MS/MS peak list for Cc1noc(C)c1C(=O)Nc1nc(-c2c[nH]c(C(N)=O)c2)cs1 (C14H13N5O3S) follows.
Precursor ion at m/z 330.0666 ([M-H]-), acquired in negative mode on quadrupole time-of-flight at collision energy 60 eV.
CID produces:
89.014 48 C5HN2-
91.031 55 C5H3N2-
110.005 35
122.007 72
122.036 30
135.002 100
137.018 62
147.002 33 C7H3N2S-
157.028 64
161.005 48
162.012 55 C7H4N3S-
162.998 55
164.046 28
180.023 29 C7H6N3OS-
187.994 23 C8H2N3OS-
190.007 32 C8H4N3OS-
